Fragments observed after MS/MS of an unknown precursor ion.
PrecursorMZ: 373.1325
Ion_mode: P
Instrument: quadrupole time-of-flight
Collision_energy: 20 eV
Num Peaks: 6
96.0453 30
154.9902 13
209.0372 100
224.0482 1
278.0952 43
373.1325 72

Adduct [M+H]+ -> M = 373.1325 - 1.0073 = 372.1252 Da
Filtering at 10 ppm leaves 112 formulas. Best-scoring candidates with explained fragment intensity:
C18H20N4O3S -1.0 ppm, 100%
C12H19F3N4O6 -1.2 ppm, 100%
C15H18F2N4O5 +1.9 ppm, 100%
C18H17F5N2O -2.4 ppm, 100%
C20H21ClN2O3 +3.1 ppm, 100%
Fragment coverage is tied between C20H21ClN2O3 and C18H20N4O3S; the assignment is C20H21ClN2O3 (+3.1 ppm, RDBE 11).
With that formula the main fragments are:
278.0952 C15H17ClNO2+, loss of C5H5NO
209.0372 C11H10ClO2+, loss of C9H12N2O
154.9902 C7H4ClO2+, loss of C13H18N2O
96.0453 C5H6NO+, loss of C15H16ClNO2
Verdict: O=C(c1ccc(OC2CCC2)cc1Cl)N1CCC(Oc2ccncc2)C1 (formula C20H21ClN2O3).
